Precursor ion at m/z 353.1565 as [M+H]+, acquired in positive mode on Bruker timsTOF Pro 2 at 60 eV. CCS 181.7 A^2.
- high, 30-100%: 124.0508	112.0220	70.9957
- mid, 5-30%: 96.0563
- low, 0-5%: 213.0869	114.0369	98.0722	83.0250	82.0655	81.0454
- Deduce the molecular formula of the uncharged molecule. C15H21FN6OS
- Assigned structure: Cc1nc(CN2CC(F)CC2CNC(=O)Nc2ccnn2C)cs1
